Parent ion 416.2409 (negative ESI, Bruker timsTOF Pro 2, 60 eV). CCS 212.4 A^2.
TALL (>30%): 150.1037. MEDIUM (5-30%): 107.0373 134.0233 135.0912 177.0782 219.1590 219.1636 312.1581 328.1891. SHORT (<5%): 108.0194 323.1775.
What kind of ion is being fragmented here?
[M+HCOO]-
Molecular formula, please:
C19H29N7O
Which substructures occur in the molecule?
amide; piperazine; pyrazole; pyrimidine
Connectivity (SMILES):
Cc1cc(N2CCN(C(=O)c3cnn(C(C)C)c3N)CC2)nc(C(C)C)n1
